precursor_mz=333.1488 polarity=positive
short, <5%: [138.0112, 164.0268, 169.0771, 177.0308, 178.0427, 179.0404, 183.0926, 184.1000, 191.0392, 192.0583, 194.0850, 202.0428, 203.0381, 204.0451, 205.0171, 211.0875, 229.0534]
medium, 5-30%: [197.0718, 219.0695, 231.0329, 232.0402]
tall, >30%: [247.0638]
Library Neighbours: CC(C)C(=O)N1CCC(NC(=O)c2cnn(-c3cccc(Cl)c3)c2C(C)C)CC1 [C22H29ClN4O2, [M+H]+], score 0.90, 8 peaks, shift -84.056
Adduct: [M+H]+
Candidate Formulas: C12H18F2N6O3 (+2.0 ppm), C17H21ClN4O (+3.4 ppm), C13H27Cl2FN2O2 (-5.5 ppm), C14H21FN2O6 (+9.5 ppm), C10H26FN4O3PS (-9.6 ppm); 56 CHNOPSFCl formulas within 10 ppm
Formula: C17H21ClN4O
Fragments: 247.0638 C13H12ClN2O+; 231.0329 C12H8ClN2O+; 219.0695 C12H12ClN2+
Smiles: CC(C)c1c(C(=O)N2CCC(N)C2)cnn1-c1cccc(Cl)c1
Name: (3S)-1-[1-(3-chlorophenyl)-5-(propan-2-yl)-1H-pyrazole-4-carbonyl]pyrrolidin-3-amine
Instrument: Bruker timsTOF Pro 2
Collision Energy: 40 eV
Ccs: 181.8
